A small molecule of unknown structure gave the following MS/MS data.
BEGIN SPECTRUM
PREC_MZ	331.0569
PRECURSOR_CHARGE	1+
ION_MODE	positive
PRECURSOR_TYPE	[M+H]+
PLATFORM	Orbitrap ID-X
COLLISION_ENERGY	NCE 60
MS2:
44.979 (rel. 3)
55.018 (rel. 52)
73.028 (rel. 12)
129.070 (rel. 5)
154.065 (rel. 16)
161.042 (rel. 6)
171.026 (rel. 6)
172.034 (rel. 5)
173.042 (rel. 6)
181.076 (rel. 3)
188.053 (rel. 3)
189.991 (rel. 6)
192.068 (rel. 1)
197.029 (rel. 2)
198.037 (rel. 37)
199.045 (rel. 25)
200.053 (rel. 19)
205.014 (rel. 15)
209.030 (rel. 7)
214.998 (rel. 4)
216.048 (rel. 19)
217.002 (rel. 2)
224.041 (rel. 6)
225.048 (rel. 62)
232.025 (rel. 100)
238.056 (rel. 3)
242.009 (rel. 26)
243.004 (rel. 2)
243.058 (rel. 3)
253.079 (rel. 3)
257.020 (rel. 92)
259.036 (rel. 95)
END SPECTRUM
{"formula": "C16H14N2O2S2", "smiles": "O=C(O)CCSc1ncnc2scc(-c3ccc(C)cc3)c12", "name": "TTP 22"}
